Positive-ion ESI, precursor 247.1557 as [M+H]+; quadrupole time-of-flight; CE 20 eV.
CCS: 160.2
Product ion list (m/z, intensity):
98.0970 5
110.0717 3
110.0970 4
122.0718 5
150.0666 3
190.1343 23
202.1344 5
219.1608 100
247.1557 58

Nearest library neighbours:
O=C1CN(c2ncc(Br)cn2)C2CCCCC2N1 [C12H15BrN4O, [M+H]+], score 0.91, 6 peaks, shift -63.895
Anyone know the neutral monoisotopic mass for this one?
246.1481
What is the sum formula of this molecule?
C13H18N4O
Assign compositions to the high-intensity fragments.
219.1608 C12H19N4+; 202.1344 C12H16N3+; 190.1343 C11H16N3+; 150.0666 C7H8N3O+; 122.0718 C6H8N3+; 110.0970 C7H12N+; 98.0970 C6H12N+
Suggested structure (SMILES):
c1(C)ccnc(N2CC(=O)NC3CCCCC32)n1
